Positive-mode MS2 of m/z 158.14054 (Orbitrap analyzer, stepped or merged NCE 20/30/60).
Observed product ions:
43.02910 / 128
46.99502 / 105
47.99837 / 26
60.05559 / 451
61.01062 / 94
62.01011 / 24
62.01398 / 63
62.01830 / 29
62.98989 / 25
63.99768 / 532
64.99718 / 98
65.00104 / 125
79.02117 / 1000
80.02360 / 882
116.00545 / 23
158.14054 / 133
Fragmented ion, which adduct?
[M+H]+
Ion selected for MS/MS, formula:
C6H16N5+
Major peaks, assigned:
60.05559 CH6N3+, 43.02910 CH3N2+
Going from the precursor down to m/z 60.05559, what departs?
C5H10N2
Elemental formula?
C6H15N5
RDB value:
2
Contained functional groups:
guanidine
What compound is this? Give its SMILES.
CCCCN=C(N)N=C(N)N
Compound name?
Buformin
